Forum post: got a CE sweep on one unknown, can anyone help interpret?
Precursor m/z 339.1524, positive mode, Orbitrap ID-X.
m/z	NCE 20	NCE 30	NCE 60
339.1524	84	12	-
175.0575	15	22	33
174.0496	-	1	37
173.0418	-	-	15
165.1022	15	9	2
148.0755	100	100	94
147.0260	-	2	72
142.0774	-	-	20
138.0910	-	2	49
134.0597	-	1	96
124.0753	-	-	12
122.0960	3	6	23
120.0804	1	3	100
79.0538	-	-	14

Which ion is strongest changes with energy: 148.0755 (C9H10NO+) at the low end, 120.0804 (C8H10N+) at the high end.
ADDUCT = [M+H]+
FRAGMENTS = 175.0575 C11H11S+, 174.0496 C11H10S+, 173.0418 C11H9S+, 165.1022 C9H13N2O+, 148.0755 C9H10NO+, 147.0260 C9H7S+, 134.0597 C8H8NO+, 122.0960 C8H12N+
FORMULA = C20H22N2OS
SMILES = CC(Cc1csc2ccccc12)NC(=O)c1cccc(N(C)C)c1
